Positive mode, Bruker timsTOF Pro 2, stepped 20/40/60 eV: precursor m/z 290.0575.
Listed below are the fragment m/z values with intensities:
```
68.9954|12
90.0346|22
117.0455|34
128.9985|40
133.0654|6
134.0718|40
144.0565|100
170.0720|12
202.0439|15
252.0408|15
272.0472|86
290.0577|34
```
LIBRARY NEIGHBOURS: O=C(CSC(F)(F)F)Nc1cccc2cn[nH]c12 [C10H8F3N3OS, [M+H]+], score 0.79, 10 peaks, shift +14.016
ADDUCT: [M+H]+
NEUTRAL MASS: 289.0497
FORMULA: C11H10F3N3OS
FRAGMENTS: 272.0472 C11H9F3N3S+, 202.0439 C10H8N3S+, 134.0718 C7H8N3+, 128.9985 C3H4F3S+, 68.9954 CF3+
SMILES: CC(SC(F)(F)F)C(=O)Nc1cccc2cn[nH]c12
